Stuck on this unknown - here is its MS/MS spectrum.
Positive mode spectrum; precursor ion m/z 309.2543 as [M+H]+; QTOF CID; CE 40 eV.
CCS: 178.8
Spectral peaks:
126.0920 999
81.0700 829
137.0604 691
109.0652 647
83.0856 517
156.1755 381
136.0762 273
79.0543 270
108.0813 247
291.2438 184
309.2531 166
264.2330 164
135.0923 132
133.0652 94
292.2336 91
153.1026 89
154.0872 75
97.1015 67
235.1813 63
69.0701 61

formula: C18H32N2O2
smiles: CC(C)CC1CCCCCN1C(=O)C1CCC(C(N)=O)CC1
